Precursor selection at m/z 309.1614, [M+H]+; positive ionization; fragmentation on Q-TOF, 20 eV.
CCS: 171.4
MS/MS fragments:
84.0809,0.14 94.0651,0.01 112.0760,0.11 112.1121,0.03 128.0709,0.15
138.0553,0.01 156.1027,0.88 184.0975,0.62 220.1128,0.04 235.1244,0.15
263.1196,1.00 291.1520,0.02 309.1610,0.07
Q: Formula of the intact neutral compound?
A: C16H21FN2O3
Q: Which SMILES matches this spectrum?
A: CCOC(=O)N1CCCC(C(=O)Nc2ccc(C)cc2F)C1
